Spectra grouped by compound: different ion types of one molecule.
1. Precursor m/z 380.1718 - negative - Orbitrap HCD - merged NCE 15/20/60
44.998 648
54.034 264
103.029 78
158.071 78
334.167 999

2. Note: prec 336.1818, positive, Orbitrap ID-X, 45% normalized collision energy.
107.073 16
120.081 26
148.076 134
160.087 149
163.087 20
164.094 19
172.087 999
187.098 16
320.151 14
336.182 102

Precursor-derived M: 335.1736 from 380.1718 as [M+HCOO]-, 335.1745 from 336.1818 as [M+H]+.
Formula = C19H21N5O
Fragments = from the [M+H]+ precursor, 172.087 C10H10N3+, 160.087 C9H10N3+, 148.076 C9H10NO+
Smiles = CN(C)c1cccc(C(=O)NCc2cc(-c3cccnc3)nn2C)c1
